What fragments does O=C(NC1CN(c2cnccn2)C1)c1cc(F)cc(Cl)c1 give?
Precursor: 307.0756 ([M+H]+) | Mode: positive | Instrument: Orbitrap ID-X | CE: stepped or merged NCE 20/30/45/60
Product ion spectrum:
m/z = 80.0490,81.0443,97.0391,107.0599,108.0553,133.0630,134.0710,152.0816,156.9847,156.9966,289.0651,307.0757
intensity = 4,7,9,23,22,4,100,4,20,4,5,93
